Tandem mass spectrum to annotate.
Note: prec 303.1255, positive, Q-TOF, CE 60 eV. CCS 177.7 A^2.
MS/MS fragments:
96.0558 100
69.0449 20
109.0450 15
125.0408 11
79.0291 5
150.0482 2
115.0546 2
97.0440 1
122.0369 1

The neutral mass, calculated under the [M+H]+ assumption, is 303.1255 - 1.0073 = 302.1182 Da.
formula_candidates=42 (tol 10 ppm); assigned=C15H15FN4O2; error=+1.1 ppm; rdbe=10
Fragment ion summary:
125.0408 C7H6FO+, loss of C8H10N4O
109.0450 C7H6F+, loss of C8H10N4O2; fluorobenzyl
96.0558 C4H6N3+, loss of C11H10FNO2
79.0291 C4H3N2+, loss of C11H13FN2O2
69.0449 C3H5N2+, loss of C12H11FN2O2
Putative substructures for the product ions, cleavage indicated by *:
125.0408 *COc1cc(F)ccc1*
96.0558 *Nc1ccncn1
79.0291 *c1ccncn1
Correct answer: c1(F)ccc2c(c1)OCCCC2NC(=O)Nc1ccncn1 with formula C15H15FN4O2
